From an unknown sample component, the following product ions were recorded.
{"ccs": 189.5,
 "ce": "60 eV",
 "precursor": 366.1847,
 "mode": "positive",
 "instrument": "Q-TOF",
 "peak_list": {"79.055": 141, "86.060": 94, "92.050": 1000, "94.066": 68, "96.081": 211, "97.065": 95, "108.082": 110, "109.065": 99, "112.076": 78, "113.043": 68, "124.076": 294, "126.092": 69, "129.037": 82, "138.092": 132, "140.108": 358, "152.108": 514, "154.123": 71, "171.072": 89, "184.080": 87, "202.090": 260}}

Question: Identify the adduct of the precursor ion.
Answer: [M+H]+
Question: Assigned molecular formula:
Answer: C18H27N3O3S
Question: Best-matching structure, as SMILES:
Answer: CCNC(=O)CN1CCOC2(CCS(=O)(=Nc3ccccc3)CC2)C1
